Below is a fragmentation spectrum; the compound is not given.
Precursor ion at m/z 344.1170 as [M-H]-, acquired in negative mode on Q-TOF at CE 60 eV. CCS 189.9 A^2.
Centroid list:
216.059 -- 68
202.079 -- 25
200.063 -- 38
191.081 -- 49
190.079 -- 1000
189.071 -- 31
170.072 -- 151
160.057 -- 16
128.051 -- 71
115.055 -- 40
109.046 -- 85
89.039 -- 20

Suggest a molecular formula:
C16H16FN5O3
Annotated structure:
Cc1ccc(F)c(-c2cc(NC(=O)COCc3nc(C)no3)[nH]n2)c1
